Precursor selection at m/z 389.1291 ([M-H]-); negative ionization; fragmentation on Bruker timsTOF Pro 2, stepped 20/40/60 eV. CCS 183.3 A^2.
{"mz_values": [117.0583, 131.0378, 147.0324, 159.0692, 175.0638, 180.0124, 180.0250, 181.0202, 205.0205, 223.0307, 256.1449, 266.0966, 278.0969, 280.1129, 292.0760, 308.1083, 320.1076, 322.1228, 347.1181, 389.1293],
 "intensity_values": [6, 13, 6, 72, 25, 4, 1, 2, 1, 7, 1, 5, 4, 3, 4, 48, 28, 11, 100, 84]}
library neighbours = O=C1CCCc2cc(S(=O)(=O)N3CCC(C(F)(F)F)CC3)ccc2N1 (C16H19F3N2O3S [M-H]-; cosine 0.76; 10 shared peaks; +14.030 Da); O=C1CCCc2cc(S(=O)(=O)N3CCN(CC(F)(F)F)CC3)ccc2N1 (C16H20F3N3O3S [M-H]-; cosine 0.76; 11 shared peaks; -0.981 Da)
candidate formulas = C18H22N4O4S (+0.5 ppm), C9H21F3N10S2 (+5.0 ppm), C17H25F2N2O2PS (+5.5 ppm), C19H26ClF2O2P (+9.4 ppm); 137 CHNOPSFCl formulas within 10 ppm
formula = C18H22N4O4S
fragments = 347.1181 C16H19N4O3S-, 322.1228 C15H20N3O3S-, 320.1076 C15H18N3O3S-, 308.1083 C14H18N3O3S-, 292.0760 C13H14N3O3S-, 266.0966 C12H16N3O2S-, 180.0124 C8H6NO2S-, 117.0583 C8H7N-
groups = lactam; tertiary amine; sulfonamide; benzene ring; piperazine
smiles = c1(S(=O)(=O)N2CCN(Cc3ccon3)CC2)ccc2c(c1)CCCC(=O)N2
name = 7-({4-[(1,2-oxazol-3-yl)methyl]piperazin-1-yl}sulfonyl)-2,3,4,5-tetrahydro-1H-1-benzazepin-2-one
